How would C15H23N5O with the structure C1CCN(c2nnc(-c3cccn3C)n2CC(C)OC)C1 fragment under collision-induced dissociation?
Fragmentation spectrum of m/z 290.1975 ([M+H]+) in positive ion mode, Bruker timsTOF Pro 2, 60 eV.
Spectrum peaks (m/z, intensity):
105.046(48)
106.053(100)
107.060(63)
122.072(52) C6H8N3+
174.078(71) C8H8N5+
176.093(97) C8H10N5+
188.093(43) C9H10N5+
216.125(96) C11H14N5+
